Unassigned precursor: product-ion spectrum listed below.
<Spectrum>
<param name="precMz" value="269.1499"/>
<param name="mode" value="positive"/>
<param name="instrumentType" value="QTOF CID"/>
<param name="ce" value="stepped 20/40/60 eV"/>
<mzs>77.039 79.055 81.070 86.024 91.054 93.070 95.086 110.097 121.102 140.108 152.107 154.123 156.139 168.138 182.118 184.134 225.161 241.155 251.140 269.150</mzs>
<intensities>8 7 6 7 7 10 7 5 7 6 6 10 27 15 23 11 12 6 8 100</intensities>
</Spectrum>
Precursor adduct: [M+H]+
Elemental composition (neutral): C13H20N2O4
Elucidated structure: O=C1NC(C(=O)N2CCC3(CCOCC3)CC2)CO1
